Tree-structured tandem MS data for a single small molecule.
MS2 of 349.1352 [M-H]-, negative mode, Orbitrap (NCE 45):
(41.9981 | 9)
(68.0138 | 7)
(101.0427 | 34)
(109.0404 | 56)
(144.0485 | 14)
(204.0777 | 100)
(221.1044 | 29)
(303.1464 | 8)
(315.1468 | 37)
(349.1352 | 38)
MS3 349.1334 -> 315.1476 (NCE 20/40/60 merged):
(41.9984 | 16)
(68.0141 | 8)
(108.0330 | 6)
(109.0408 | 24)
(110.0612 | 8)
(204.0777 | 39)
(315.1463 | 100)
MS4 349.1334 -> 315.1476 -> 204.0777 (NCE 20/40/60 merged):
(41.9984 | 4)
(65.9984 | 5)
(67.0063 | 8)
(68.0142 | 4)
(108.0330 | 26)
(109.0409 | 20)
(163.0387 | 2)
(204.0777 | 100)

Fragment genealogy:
C16H21N4O3S- -(H2S)-> C16H19N4O3- -(C6H9NO)-> C10H10N3O2-
{"formula": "C16H22N4O3S", "smiles": "c1(C(=O)N2CCC(NC(=O)C3CCCSC3)C2)cc(=O)[nH]c(C)n1", "name": "N-[(3R)-1-(2-methyl-6-oxo-1,6-dihydropyrimidine-4-carbonyl)pyrrolidin-3-yl]thiane-3-carboxamide"}
